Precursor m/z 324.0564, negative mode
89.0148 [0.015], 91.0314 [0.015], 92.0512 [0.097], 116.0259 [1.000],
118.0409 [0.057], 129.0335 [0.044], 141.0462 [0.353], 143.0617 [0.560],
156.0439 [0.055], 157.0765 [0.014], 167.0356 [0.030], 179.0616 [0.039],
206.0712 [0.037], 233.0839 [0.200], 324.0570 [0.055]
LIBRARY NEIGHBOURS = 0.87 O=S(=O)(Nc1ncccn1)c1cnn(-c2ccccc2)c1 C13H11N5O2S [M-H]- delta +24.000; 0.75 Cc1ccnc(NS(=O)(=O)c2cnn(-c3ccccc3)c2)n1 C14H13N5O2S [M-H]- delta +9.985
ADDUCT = [M-H]-
NEUTRAL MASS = 325.0633
FORMULA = C15H11N5O2S
FRAGMENTS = 143.0617 C9H7N2-, 141.0462 C9H5N2-, 118.0409 C6H4N3-, 116.0259 C6H2N3-
GROUPS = nitrile; sulfonamide; benzene ring; pyridine; pyrazole
SMILES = N#Cc1ccnc(NS(=O)(=O)c2cnn(-c3ccccc3)c2)c1
NAME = N-(4-cyanopyridin-2-yl)-1-phenyl-1H-pyrazole-4-sulfonamide
INSTRUMENT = Bruker timsTOF Pro 2
COLLISION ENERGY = 40 eV
CCS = 175.6
